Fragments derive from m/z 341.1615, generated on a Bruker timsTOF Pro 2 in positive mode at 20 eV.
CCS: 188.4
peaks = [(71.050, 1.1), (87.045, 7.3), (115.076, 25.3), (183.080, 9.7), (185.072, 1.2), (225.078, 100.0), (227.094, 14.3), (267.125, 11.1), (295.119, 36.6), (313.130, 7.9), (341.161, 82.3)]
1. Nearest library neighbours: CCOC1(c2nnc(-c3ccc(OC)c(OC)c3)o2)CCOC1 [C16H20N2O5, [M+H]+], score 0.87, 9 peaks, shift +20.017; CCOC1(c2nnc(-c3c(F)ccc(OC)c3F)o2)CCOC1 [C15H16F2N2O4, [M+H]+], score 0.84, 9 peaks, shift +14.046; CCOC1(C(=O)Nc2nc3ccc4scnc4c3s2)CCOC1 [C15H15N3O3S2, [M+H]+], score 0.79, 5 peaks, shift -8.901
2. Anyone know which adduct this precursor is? [M+H]+
3. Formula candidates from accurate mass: C18H20N4O3 (+2.0 ppm), C10H24N6O5S (+3.9 ppm), C15H21F5N2O (-9.4 ppm); 50 CHNOPSFCl formulas within 10 ppm
4. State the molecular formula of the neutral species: C18H20N4O3
5. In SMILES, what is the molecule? CCOC1(c2nnc(-c3cnn(-c4ccccc4C)c3)o2)CCOC1
6. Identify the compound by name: 2-(3-ethoxyoxolan-3-yl)-5-[1-(2-methylphenyl)-1H-pyrazol-4-yl]-1,3,4-oxadiazole
